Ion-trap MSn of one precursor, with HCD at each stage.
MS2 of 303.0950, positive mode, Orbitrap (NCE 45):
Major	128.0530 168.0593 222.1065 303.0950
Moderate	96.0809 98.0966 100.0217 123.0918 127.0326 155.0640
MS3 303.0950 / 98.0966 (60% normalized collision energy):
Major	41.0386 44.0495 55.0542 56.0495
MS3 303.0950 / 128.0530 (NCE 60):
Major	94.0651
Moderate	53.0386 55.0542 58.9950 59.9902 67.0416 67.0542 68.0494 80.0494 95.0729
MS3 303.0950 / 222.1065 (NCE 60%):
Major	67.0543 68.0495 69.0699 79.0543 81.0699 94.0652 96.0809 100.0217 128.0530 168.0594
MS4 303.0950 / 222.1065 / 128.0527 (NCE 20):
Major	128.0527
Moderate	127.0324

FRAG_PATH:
C11H19N4O2S2+, minus C5H7N3O2S2 gives C6H12N+
C11H19N4O2S2+, minus C5H9N3O2S gives C6H10NS+
C11H19N4O2S2+, minus H3NO2S gives C11H16N3S+, minus C5H6N2 gives C6H10NS+
1. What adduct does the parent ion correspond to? [M+H]+
2. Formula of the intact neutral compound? C11H18N4O2S2
3. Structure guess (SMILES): NS(=O)(=O)CC1CCCN(c2nc(C3CC3)ns2)C1
4. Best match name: [1-(3-cyclopropyl-1,2,4-thiadiazol-5-yl)piperidin-3-yl]methanesulfonamide
